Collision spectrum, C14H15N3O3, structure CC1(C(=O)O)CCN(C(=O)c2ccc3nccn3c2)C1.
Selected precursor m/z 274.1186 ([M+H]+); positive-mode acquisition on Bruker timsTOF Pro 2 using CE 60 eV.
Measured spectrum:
mass: 78.0340 90.0341 91.0294 92.0367 92.0497 95.0606 117.0451 118.0527 119.0607 132.0691 132.0806 145.0394 146.0720 147.0557 174.0668
Height: 0.49 0.02 0.05 0.07 0.05 0.13 0.85 0.83 1.00 0.03 0.04 0.04 0.15 0.28 0.22
